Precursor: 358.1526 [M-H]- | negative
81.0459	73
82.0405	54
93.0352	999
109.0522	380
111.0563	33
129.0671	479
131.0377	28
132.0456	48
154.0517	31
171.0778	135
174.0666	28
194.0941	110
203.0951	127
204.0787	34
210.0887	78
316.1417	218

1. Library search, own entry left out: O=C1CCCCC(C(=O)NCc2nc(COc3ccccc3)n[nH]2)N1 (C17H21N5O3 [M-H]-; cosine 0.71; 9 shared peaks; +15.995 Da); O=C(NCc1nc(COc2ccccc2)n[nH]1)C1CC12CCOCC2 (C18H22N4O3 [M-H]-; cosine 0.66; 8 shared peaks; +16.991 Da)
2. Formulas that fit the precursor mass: C17H21N5O4 (+1.5 ppm), C14H28ClF2N3OS (-3.0 ppm), C15H26N3O5P (-3.1 ppm), C14H31ClFN3S2 (-9.2 ppm); 61 CHNOPSFCl formulas within 10 ppm
3. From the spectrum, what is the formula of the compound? C17H21N5O4
4. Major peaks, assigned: 129.0671 C5H9N2O2-; 109.0522 C4H5N4-; 93.0352 C6H5O-
5. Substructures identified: amide, alcohol, benzene ring, pyrrolidine
6. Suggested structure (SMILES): CC(=O)N1CC(O)CC1C(=O)NCc1nc(COc2ccccc2)n[nH]1
7. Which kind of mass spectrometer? Bruker timsTOF Pro 2
8. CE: 40 eV
9. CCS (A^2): 189.2
